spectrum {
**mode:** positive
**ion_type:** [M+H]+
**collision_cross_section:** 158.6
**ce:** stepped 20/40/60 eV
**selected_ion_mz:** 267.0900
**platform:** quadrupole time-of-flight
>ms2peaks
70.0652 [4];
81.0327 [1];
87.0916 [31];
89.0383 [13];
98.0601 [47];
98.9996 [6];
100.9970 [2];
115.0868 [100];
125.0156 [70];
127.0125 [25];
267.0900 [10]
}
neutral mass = 266.0822
candidate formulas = C13H15ClN2O2 (+1.9 ppm), C11H11FN4O3 (+4.5 ppm), C9H8F2N8 (-4.8 ppm), C11H11F5N2 (-5.7 ppm), C19H10N2 (-6.3 ppm); 25 CHNOPSFCl formulas within 10 ppm
formula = C13H15ClN2O2
groups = amide, lactam, benzene ring, aryl chloride
smiles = CC1(NC(=O)Cc2cccc(Cl)c2)CCNC1=O
name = 2-(3-chlorophenyl)-N-(3-methyl-2-oxopyrrolidin-3-yl)acetamide
